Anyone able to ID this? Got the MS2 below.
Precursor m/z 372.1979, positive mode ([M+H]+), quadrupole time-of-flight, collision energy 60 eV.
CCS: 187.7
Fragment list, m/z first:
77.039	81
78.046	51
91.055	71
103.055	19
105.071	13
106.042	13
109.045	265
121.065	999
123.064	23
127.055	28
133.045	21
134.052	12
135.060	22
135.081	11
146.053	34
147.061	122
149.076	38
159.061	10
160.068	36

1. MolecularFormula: C22H26FNO3
2. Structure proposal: COc1ccc(CCC(=O)NCC2(c3cccc(F)c3)CCOCC2)cc1
3. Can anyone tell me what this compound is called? N-{[4-(3-fluorophenyl)oxan-4-yl]methyl}-3-(4-methoxyphenyl)propanamide
